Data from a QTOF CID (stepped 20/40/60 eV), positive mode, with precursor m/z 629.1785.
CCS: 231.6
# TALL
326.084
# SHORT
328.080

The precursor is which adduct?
[2M+Na]+
Formula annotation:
C13H18FNO4S
